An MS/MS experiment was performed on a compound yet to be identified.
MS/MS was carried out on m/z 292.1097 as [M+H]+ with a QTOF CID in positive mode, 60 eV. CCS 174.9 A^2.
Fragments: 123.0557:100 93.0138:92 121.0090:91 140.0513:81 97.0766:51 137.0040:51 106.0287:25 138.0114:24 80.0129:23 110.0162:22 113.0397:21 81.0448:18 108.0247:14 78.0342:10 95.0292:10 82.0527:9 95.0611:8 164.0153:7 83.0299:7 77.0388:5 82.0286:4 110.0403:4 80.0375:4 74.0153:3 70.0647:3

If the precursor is [M+H]+, then M = 292.1097 - 1.0073 = 291.1024 Da.
formula_candidates=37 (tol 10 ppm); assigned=C14H14FN3O3; error=+1.7 ppm; rdbe=9
Diagnostic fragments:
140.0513 C7H7FNO+, loss of C7H8N2O2
123.0557 C6H7N2O+, loss of C8H8FNO2
121.0090 C7H2FO+, loss of C7H13N3O2
97.0766 C5H9N2+, loss of C9H6FNO3
93.0138 C6H2F+, loss of C8H13N3O3
Proposed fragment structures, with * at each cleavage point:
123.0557 *C(=O)c1cc(C)nn1C
121.0090 *C(=O)c1ccc(*)cc1F
97.0766 *c1cc(C)nn1C
93.0138 *c1ccc(*)c(F)c1
Annotated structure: methyl 4-(1,3-dimethyl-1H-pyrazole-5-amido)-2-fluorobenzoate (C14H14FN3O3), COC(=O)c1ccc(NC(=O)c2cc(C)nn2C)cc1F
